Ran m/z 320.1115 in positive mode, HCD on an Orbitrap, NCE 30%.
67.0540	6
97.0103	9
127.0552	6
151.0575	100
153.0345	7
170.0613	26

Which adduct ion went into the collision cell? [M+H]+. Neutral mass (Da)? 319.1042. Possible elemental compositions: C17H18FNO2S (0.0 ppm), C11H18ClN5O4 (-1.6 ppm), C10H22ClNO8 (+2.6 ppm), C12H13N7O4 (+4.1 ppm), C10H21ClF2N3O2P (+4.5 ppm); 26 CHNOPSFCl formulas within 5 ppm. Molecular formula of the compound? C17H18FNO2S. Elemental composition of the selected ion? C17H19FNO2S+. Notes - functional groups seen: amide; methoxy; benzene ring; thiophene; aryl fluoride. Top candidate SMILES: C(=O)(NC1(c2cccs2)CCCC1)c1ccc(OC)c(F)c1.
